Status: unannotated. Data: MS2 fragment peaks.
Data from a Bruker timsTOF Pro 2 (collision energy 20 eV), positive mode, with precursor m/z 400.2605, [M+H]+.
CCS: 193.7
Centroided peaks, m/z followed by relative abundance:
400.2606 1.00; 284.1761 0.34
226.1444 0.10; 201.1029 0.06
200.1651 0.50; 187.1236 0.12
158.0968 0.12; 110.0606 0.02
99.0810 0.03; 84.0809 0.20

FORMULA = C23H33N3O3
SMILES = Cc1cccc2c(CCNC(=O)N3CCC(OCC4CCCCO4)CC3)c[nH]c12
